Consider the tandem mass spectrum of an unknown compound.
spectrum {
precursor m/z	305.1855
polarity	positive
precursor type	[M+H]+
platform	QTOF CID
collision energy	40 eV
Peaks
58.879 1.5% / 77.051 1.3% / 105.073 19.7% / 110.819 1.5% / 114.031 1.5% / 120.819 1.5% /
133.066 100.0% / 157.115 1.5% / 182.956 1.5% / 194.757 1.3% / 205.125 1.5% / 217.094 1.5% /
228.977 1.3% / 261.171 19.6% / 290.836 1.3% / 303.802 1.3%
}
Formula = C17H24N2O3
Smiles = CNC(=O)C1(COC)CCCN1Cc1ccc2c(c1)CCO2
